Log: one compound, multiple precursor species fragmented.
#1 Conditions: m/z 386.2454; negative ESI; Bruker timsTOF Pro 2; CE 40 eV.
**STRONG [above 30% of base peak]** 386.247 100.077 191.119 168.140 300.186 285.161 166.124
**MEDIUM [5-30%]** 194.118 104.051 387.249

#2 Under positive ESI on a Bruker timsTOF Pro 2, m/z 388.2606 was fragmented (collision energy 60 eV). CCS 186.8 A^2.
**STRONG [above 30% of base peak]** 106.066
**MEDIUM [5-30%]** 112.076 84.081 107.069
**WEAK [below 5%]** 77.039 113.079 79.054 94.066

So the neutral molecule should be 387.2527 from 386.2454 as [M-H]-; 387.2533 from 388.2606 as [M+H]+.
{"formula": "C22H33N3O3", "fragments": "from the [M-H]- precursor, 300.186 C18H24N2O2-, 285.161 C17H21N2O2-, 191.119 C11H15N2O-, 168.140 C10H18NO-, 100.077 C5H10NO-", "smiles": "CC(C)(C)C(=O)N1CCC(C(=O)Nc2ccc(CN3CCOCC3)cc2)CC1"}
